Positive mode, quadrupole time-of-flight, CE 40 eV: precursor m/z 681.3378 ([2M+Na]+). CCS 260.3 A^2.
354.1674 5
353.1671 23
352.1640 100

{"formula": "C18H23N3O3", "fragments": "352.1640 C18H23N3NaO3+"}
